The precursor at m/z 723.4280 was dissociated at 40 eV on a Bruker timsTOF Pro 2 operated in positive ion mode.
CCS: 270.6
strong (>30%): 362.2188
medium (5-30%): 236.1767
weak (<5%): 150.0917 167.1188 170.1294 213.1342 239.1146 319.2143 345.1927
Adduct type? [2M+H]+. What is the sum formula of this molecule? C18H27N5O3. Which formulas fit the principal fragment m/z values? 362.2188 C18H28N5O3+; 319.2143 C17H27N4O2+; 236.1767 C13H22N3O+; 213.1342 C9H17N4O2+. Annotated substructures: amide, urea. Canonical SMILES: CC(C)Cc1c[nH]c(C(=O)N2CC(N(C)C(=O)C3(NC(N)=O)CC3)C2)c1.
